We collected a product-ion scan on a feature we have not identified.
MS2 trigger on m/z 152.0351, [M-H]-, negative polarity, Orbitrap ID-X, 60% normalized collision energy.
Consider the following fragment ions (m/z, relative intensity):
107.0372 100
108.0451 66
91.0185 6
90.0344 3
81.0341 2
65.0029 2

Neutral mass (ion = [M-H]-): 152.0351 + 1.0073 = 153.0424 Da.
Only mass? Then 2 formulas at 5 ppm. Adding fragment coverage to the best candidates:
C5H9F2NS 0.0 ppm, 0%
C7H7NO3 -1.4 ppm, 100%
m/z 107.0372 unexplained by C5H9F2NS; explained by C7H7NO3 as C6H5NO-.
Formula C7H7NO3 matches the most product ion signal (-1.4 ppm, 5 rings plus double bonds).
Reading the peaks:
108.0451 C6H6NO-, loss of carbon dioxide (CO2)
107.0372 C6H5NO-, loss of CHO2
91.0185 C6H3O-, loss of CH3NO2
Rough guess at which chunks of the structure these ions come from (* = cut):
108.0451 *c1ccc(O)c(N)c1
107.0372 *c1ccc(O)c(N)c1
91.0185 *c1ccc(O)c(*)c1
Which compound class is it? Benzoic acids and derivatives
What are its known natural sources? Streptomyces griseus
So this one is 3-Amino-4-hydroxybenzoic acid, C7H7NO3, with SMILES Nc1cc(C(=O)O)ccc1O.
